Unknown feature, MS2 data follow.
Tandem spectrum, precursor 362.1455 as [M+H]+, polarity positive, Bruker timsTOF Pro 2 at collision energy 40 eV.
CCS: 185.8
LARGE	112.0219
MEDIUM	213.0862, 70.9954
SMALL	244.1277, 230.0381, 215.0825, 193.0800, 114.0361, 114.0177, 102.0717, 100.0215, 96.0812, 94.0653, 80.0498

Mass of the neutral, [M+H]+ basis: 362.1455 - 1.0073 = 361.1382 Da
Formula: C17H20FN5OS, +2.7 ppm, RDBE 10 (one of 75 candidates at 10 ppm).
Top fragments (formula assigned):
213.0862 C10H14FN2S+, loss of C7H7N3O
112.0219 C5H6NS+, loss of C12H15FN4O
96.0812 C6H10N+, loss of C11H11FN4OS
Possible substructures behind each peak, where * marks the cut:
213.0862 *CC1CC(F)CN1Cc1csc(C)n1
112.0219 *Cc1csc(C)n1
Verdict: Cc1nc(CN2CC(F)CC2CN(C)C(=O)c2cc(C#N)c[nH]2)cs1 (formula C17H20FN5OS).
